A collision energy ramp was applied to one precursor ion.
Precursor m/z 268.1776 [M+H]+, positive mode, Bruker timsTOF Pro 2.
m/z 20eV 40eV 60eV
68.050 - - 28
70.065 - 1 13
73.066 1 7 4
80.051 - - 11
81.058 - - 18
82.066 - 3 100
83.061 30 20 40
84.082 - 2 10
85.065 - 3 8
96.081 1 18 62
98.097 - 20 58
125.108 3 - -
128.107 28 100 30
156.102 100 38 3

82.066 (C5H8N+) becomes the base peak at high energy, while 156.102 (C8H14NO2+) holds that role at low energy.
{"formula": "C12H21N5O2", "name": "methyl 2-[cyclopropyl({[1-(propan-2-yl)-1H-1,2,3,4-tetrazol-5-yl]methyl})amino]propanoate", "smiles": "COC(=O)C(C)N(Cc1nnnn1C(C)C)C1CC1"}
